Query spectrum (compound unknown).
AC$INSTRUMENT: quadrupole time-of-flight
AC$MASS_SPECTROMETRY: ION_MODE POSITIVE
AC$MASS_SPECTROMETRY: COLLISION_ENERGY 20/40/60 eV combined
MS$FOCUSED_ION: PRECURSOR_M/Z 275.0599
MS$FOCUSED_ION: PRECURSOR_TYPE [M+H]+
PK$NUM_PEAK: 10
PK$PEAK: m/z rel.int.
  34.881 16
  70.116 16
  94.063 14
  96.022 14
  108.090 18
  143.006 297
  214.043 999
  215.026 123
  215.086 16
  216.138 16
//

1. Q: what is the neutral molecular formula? C11H12ClFN2O3
2. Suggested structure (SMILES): NC(=O)OCCNC(=O)Cc1ccc(F)cc1Cl
